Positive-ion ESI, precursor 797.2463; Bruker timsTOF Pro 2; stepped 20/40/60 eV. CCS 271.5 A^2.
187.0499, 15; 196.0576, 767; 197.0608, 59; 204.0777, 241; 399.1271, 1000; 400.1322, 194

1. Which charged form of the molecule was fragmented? [2M+H]+
2. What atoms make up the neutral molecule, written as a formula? C20H16F2N4O3
3. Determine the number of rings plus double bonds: 14
4. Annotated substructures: amide; lactam; benzene ring; aryl fluoride
5. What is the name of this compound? N-[1-(2,6-difluorophenyl)-5-oxopyrrolidin-3-yl]-3-(5-methyl-1,3,4-oxadiazol-2-yl)benzamide
6. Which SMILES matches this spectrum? Cc1nnc(-c2cccc(C(=O)NC3CC(=O)N(c4c(F)cccc4F)C3)c2)o1
